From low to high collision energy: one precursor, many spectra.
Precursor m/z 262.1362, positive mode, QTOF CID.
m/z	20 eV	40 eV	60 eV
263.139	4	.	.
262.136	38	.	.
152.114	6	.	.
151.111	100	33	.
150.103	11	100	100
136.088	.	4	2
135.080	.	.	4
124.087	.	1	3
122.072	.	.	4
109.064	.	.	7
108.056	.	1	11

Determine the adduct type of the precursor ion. [M+H]+
Annotated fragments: 108.056 C5H6N3+
What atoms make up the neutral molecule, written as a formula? C14H16FN3O
Output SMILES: CC(Oc1ccccc1F)c1nnc2n1CCCC2
